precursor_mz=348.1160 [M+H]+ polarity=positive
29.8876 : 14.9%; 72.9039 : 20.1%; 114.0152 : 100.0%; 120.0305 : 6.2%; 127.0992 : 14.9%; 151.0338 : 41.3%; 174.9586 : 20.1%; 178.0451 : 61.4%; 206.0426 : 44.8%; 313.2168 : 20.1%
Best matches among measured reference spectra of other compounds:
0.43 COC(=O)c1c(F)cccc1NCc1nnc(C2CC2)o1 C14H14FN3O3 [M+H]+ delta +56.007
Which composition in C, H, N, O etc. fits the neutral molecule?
C17H15F2N3O3
Peak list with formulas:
120.0305 C6H4N2O+; 114.0152 C5H2F2N+
Unsaturation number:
11
Key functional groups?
amide; benzene ring; pyridine; morpholine; aryl fluoride
In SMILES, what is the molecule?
O=C(Nc1cccc(C(=O)N2CCOCC2)c1)c1ncc(F)cc1F
Any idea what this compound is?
3,5-difluoro-N-[3-(morpholine-4-carbonyl)phenyl]pyridine-2-carboxamide
Instrument:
Bruker timsTOF Pro 2
Which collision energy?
60 eV
Collision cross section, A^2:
195.1
